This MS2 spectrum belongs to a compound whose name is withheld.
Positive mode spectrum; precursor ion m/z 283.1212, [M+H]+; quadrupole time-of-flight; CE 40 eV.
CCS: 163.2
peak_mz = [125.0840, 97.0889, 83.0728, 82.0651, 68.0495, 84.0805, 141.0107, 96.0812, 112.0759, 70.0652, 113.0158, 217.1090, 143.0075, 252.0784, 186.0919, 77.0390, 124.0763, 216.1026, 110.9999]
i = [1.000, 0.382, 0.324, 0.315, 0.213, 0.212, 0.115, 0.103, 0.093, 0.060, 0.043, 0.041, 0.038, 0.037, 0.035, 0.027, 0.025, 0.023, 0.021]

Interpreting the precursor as [M+H]+ gives M = 283.1212 - 1.0073, i.e. 282.1139 Da.
Searched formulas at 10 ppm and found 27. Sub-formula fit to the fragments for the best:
C9H16F2N4O4 -0.1 ppm, 97%
C14H19ClN2O2 +1.5 ppm, 96%
C13H19N2O3P +2.1 ppm, 97%
C7H16ClFN8O +6.9 ppm, 94%
C15H14N4O2 +8.0 ppm, 93%
Tie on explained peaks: C14H19ClN2O2 vs C9H16F2N4O4. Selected C14H19ClN2O2 at +1.5 ppm, RDBE 6.
Annotated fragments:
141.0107 C7H6ClO+, loss of C7H14N2O
125.0840 C7H11NO+, loss of C7H9ClNO
97.0889 C6H11N+, loss of C8H9ClNO2
84.0805 C5H10N+, loss of C9H10ClNO2
83.0728 C5H9N+, loss of C9H11ClNO2
82.0651 C5H8N+, loss of C9H12ClNO2
68.0495 C4H6N+, loss of C10H14ClNO2
Here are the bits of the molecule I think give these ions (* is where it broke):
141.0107 *COc1ccccc1Cl
125.0840 *CC(=O)N1CCCC1C*
97.0889 *CCCC(*)CNC
83.0728 *CC1CCCN1*
Hence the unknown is CNCC1CCCN1C(=O)COc1ccccc1Cl, corresponding to C14H19ClN2O2.
